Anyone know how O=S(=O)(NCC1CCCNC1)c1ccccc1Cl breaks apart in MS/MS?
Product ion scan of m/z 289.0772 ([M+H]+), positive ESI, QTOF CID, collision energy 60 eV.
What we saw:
MAJOR, over 30%:
82.066 [C5H8N+]; 111.000 [C6H4Cl+]
MODERATE, 5 to 30%:
75.023 [C6H3+]; 96.081 [C6H10N+]; 98.096 [C6H12N+]; 139.005
MINOR, up to 5%:
70.066 [C4H8N+]; 74.015 [C6H2+]; 79.054 [C6H7+]; 80.051 [C5H6N+]
Collision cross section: 160.6
